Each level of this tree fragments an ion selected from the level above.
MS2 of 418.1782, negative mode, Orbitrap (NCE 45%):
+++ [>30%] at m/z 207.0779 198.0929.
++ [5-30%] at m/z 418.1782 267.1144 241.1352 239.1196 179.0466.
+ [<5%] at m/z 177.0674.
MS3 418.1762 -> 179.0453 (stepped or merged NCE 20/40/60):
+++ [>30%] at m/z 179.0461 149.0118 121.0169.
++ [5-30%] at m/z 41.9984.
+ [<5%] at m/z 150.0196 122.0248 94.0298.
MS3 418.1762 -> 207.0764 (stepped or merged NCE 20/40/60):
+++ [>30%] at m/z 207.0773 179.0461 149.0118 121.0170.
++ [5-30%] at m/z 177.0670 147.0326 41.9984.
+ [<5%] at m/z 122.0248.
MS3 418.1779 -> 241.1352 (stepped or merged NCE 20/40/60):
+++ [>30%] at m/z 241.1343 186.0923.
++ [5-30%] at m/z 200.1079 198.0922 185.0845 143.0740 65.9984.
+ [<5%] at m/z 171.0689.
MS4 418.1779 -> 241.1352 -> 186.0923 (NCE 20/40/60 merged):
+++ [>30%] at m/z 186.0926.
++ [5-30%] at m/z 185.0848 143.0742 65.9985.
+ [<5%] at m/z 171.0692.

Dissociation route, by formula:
C24H24N3O4- -(C16H17NO)-> C8H7N2O3-
C24H24N3O4- -(C14H13NO)-> C10H11N2O3-
C24H24N3O4- -(C9H7NO3)-> C15H17N2O- -(C3H5N)-> C12H12NO-
{"adduct": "[M-H]-", "formula": "C24H25N3O4", "smiles": "C1Cc2[nH]c3c(C)cc(C)cc3c(=O)c2CN1CC(=O)Nc1ccc2c(c1)OCCO2"}
